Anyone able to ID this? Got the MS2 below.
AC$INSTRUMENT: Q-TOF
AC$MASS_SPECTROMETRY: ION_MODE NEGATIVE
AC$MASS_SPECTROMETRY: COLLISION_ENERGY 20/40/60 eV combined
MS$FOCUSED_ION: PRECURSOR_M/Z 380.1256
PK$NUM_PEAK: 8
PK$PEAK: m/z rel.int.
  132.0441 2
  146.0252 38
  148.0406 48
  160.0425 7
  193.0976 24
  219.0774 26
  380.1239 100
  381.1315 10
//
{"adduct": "[M-H]-", "formula": "C20H19N3O5", "smiles": "COc1ccc(C)cc1NC(=O)CNC(=O)CN1C(=O)c2ccccc2C1=O", "name": "2-(1,3-dioxo-2,3-dihydro-1H-isoindol-2-yl)-N-{[(2-methoxy-5-methylphenyl)carbamoyl]methyl}acetamide"}
